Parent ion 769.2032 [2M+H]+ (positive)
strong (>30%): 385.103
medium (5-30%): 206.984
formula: C17H16ClF3N4O
smiles: O=C(NCc1nnc(C2CC2)n1C1CC1)c1cc(Cl)cc(C(F)(F)F)c1
instrument: Bruker timsTOF Pro 2
collision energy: 60 eV
ccs: 249.0
